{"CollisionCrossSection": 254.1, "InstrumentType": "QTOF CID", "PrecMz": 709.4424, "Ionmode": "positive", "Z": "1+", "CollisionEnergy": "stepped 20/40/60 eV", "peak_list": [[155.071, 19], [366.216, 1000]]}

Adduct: [2M+Na]+
Formula: C20H29N3O2
